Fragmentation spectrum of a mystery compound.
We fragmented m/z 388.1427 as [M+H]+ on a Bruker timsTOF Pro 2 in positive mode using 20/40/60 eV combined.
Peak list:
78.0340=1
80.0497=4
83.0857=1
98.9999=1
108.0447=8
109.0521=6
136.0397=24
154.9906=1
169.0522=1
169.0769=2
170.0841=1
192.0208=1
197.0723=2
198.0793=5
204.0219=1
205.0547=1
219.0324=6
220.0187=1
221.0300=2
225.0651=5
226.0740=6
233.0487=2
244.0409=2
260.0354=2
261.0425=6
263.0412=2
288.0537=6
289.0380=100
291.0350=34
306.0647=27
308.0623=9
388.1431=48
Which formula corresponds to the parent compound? C20H22ClN3O3. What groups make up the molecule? amide; benzene ring; pyridine; aryl chloride. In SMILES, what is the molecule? C1CCCC(NC(=O)c2cc(NC(=O)c3ccn(C)c(=O)c3)ccc2Cl)C1.
